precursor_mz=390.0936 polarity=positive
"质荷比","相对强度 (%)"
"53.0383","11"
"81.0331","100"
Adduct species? [M+H]+. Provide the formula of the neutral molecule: C18H19N3O3S2. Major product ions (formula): 81.0331 C5H5O+; 53.0383 C4H5+. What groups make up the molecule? amide, thioether, furan, thiophene, pyrimidine. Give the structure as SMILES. s1ccc2nc(SCC(=O)NC3CCCC3)n(Cc3ccco3)c(=O)c12. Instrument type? Orbitrap ID-X. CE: NCE 60%.
